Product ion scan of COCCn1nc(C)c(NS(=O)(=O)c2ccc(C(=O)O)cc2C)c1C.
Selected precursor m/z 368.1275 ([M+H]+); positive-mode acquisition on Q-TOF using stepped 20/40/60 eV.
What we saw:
- 69.0454, 0.05
- 83.0609, 0.12
- 95.0610, 0.03 = C5H7N2+
- 96.0687, 0.05 = C5H8N2+
- 97.0765, 0.11 = C5H9N2+
- 100.0762, 0.06
- 107.0608, 0.03 = C6H7N2+
- 124.0873, 0.20 = C6H10N3+
- 128.0949, 0.09
- 168.1135, 0.32 = C8H14N3O+
- 368.1283, 1.00 = C16H22N3O5S+
CCS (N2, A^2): 186.2
